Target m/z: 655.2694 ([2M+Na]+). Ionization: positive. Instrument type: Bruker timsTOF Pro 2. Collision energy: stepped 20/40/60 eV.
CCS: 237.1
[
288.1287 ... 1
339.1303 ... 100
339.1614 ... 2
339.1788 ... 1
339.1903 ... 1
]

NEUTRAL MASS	316.1399
FORMULA	C15H19F3N2O2
